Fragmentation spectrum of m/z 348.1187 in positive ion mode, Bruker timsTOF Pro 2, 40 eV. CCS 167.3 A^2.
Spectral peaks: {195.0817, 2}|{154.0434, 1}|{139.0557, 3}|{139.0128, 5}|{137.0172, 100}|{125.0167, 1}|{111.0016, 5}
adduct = [M+H]+
formula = C17H18FN3O2S
smiles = COc1ccc(CCCC(=O)NCc2cn3ccsc3n2)cc1F
name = 4-(3-fluoro-4-methoxyphenyl)-N-({imidazo[2,1-b][1,3]thiazol-6-yl}methyl)butanamide
